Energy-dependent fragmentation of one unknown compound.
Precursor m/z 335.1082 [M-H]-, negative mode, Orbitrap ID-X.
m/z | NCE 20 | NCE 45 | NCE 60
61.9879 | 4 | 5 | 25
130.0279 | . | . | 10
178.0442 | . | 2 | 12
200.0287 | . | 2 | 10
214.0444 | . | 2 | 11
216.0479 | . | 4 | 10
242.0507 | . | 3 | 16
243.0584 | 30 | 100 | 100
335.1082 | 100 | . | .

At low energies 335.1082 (C17H15N6S-) dominates the spectrum; 243.0584 (C11H9N5S-) does so at high energies.
Exercise: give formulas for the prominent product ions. 243.0584 C11H9N5S-; 242.0507 C11H8N5S-; 178.0442 C8H8N3S-. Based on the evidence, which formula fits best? C17H16N6S. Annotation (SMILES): c1ccc(Cn2cc(Nc3nc(CC)nc4sccc34)cn2)nc1.
